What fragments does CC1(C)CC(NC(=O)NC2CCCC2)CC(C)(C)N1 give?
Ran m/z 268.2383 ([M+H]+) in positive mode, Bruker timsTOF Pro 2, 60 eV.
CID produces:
dominant (> 30 %): 81.070 84.081 | intermediate (5–30 %): 67.054 69.070 77.039 79.054 93.070 95.086 | minor (≤ 5 %): 69.057
CCS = 167.4
